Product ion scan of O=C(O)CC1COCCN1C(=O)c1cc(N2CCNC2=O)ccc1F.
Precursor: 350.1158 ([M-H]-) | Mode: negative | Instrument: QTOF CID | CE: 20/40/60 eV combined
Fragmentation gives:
DOMINANT | 159.057 [C9H7N2O-],179.063 [C9H8FN2O-],248.085 [C12H11FN3O2-],306.127 [C15H17FN3O3-],350.117 [C16H17FN3O5-]
INTERMEDIATE | 111.036
MINOR | 116.051 [C8H6N-],136.057 [C8H7FN-]
Ion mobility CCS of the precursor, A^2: 178.2
